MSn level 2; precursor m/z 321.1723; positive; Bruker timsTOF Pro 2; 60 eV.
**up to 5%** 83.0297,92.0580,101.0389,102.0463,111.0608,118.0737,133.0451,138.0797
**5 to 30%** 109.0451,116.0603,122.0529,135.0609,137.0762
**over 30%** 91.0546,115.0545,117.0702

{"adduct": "[M+H]+", "formula": "C16H21FN4O2", "smiles": "Cc1cc(C(C)NC(=O)CCc2nc(N(C)C)no2)ccc1F"}
